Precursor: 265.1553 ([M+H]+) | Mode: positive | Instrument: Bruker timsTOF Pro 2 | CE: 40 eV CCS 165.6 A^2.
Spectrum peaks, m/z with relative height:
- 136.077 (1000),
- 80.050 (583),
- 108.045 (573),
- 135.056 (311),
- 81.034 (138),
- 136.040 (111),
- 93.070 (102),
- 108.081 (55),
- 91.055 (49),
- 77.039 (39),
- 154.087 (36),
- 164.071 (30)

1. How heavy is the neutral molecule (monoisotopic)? 264.1474
2. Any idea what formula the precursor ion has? C14H21N2O3+
3. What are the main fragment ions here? 136.077 C8H10NO+, 108.045 C6H6NO+, 80.050 C5H6N+
4. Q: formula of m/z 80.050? C5H6N+
5. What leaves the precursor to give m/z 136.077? C6H11NO2
6. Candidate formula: C14H20N2O3
7. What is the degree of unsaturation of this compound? 6
8. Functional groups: amide, alcohol, pyridine
9. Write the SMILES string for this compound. CCOc1cccc(CC(=O)NC2CC(CO)C2)n1
10. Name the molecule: 2-(6-ethoxypyridin-2-yl)-N-[(1s,3s)-3-(hydroxymethyl)cyclobutyl]acetamide
